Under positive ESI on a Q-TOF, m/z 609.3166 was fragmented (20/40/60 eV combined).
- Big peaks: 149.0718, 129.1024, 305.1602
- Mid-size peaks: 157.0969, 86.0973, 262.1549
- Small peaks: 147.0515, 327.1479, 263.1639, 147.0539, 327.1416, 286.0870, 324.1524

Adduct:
[2M+H]+
What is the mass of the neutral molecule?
304.1535
From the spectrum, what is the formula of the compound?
C15H20N4O3
Label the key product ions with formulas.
305.1602 C15H21N4O3+; 149.0718 C8H9N2O+; 129.1024 C6H13N2O+
Proposed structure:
CCC(C)C(NC(N)=O)C(=O)Nc1ccc2oc(C)nc2c1
